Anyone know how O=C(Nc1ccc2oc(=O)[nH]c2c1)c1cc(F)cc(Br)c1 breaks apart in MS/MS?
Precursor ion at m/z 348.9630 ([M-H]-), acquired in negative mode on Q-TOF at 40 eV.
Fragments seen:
78.920:43[Br-] 132.009:6[C7H2NO2-] 147.020:4[C7H3N2O2-] 148.027:9 175.015:100[C8H3N2O3-] 243.023:3 320.968:3[C13H7BrFN2O2-] 348.965:7[C14H7BrFN2O3-]
Ion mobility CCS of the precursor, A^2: 168.2
